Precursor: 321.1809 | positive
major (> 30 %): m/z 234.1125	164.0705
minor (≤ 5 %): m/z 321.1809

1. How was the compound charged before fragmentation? [M+H]+
2. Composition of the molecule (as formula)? C17H24N2O4
3. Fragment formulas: 234.1125 C13H16NO3+, 164.0705 C9H10NO2+
4. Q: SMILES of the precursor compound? C1Oc2ccc(C(CNC(=O)C(C)C)N3CCOCC3)cc2O1
5. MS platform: Orbitrap ID-X
6. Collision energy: 20% (normalized)
